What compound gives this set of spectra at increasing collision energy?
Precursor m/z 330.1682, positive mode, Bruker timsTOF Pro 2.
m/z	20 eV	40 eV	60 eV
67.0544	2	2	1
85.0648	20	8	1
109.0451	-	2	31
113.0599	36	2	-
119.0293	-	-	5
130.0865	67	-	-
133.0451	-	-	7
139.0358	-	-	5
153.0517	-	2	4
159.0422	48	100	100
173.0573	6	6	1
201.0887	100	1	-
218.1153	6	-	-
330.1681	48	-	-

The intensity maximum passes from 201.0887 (C11H12F3+) at low energy to 159.0422 (C8H6F3+) at high energy.
1. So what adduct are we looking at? [M+H]+
2. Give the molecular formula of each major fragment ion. 201.0887 C11H12F3+; 159.0422 C8H6F3+; 130.0865 C6H12NO2+; 113.0599 C6H9O2+; 109.0451 C7H6F+; 85.0648 C5H9O+
3. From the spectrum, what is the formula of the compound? C17H22F3NO2
4. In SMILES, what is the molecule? CC(C)C(NC(=O)C1CCOCC1)c1cccc(C(F)(F)F)c1
